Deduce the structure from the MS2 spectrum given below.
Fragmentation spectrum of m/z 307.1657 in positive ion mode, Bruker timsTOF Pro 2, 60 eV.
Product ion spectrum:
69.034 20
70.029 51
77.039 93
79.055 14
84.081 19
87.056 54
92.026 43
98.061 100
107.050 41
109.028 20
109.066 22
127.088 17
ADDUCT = [M+H]+
FORMULA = C16H22N2O4
GROUPS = amide; lactam; methoxy; benzene ring; piperazine
SMILES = CCC1C(=O)NCCN1C(=O)CCOc1ccc(OC)cc1
